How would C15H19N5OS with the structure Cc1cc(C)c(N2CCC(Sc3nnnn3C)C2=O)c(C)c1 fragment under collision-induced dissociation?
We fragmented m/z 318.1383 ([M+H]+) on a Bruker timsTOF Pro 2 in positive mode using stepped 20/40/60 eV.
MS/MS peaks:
73.012 (rel. int. 14.6)
91.055 (rel. int. 7.1)
105.070 (rel. int. 4.2)
119.087 (rel. int. 18.4)
130.066 (rel. int. 9.3)
131.074 (rel. int. 33.5)
133.090 (rel. int. 3.5)
146.097 (rel. int. 59.0)
148.113 (rel. int. 33.9)
158.097 (rel. int. 10.1)
160.076 (rel. int. 4.4)
161.084 (rel. int. 3.0)
176.107 (rel. int. 4.4)
200.107 (rel. int. 4.4)
201.115 (rel. int. 3.0)
202.123 (rel. int. 21.6)
206.100 (rel. int. 45.9)
234.095 (rel. int. 100.0)
290.133 (rel. int. 19.4)
318.138 (rel. int. 28.5)
